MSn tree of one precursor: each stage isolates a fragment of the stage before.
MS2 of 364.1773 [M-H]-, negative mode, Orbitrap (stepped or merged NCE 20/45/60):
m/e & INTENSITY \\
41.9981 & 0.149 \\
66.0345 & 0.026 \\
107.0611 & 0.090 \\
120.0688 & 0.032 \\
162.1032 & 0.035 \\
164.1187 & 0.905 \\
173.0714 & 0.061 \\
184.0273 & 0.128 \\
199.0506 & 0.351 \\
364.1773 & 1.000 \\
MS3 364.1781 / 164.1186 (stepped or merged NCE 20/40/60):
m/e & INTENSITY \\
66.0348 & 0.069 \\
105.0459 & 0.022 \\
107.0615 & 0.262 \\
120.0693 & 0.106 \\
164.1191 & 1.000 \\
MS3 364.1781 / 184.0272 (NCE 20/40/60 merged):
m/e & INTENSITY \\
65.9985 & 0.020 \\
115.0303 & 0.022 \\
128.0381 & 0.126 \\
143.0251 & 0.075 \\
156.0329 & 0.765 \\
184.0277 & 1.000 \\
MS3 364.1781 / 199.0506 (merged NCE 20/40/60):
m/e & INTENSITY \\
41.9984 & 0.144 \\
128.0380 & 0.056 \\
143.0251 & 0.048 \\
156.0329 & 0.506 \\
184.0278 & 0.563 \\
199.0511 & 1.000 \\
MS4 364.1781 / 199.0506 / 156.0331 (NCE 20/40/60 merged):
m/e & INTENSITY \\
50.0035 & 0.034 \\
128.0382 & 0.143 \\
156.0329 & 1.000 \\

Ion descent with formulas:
C20H22N5O2-, minus C11H8N2O2 gives C9H14N3-
C20H22N5O2-, minus C9H15N3 gives C11H7N2O2-, minus C2H3O gives C9H4N2O-
{"formula": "C20H23N5O2", "smiles": "Cc1[nH]ncc1C1CCN(C(=O)Nc2ccc3ccc(=O)n(C)c3c2)CC1"}
